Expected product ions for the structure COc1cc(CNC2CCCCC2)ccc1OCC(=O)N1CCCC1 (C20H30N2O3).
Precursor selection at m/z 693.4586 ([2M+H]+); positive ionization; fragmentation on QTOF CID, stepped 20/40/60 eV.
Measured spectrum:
strong (>30%): 248.129 112.076 347.233
medium (5-30%): 84.081
weak (<5%): 693.460
Collision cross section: 269.6
